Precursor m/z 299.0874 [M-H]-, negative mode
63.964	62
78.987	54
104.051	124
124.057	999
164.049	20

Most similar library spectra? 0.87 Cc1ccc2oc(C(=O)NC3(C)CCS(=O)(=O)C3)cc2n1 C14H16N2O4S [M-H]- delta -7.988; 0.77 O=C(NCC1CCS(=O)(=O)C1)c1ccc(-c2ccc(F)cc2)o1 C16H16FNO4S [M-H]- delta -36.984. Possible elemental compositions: C13H17FN2O3S (+0.9 ppm), C14H18FO4P (+6.7 ppm), C13H12N6O3 (-8.0 ppm), C12H20Cl2F2N2 (-8.3 ppm); 50 CHNOPSFCl formulas within 10 ppm. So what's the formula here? C13H17FN2O3S. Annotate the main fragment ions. 124.057 C7H7FN-, 104.051 C7H6N-, 78.987 CH3O2S-, 63.964 O2S-. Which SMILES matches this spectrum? Cc1ccc(NC(=O)CN2CCS(=O)(=O)CC2)cc1F. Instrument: Bruker timsTOF Pro 2. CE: 60 eV. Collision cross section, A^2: 169.3.
